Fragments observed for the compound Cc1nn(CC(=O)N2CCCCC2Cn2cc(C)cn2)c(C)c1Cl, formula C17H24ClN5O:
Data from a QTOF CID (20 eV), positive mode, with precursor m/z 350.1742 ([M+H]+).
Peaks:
DOMINANT: m/z 350.175 [C17H25ClN5O+]	268.121 [C13H19ClN3O+]
INTERMEDIATE: m/z 220.145 [C12H18N3O+]	180.150 [C10H18N3+]	126.092 [C7H12NO+]
MINOR: m/z 98.097 [C6H12N+]
CCS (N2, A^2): 180.0
